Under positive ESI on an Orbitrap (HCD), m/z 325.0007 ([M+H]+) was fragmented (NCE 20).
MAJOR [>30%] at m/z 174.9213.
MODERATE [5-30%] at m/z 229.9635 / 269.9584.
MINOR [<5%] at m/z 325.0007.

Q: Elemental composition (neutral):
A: C13H13BrN2OS
Q: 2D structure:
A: c1(OC2CN(Cc3ccc(Br)s3)C2)ccncc1
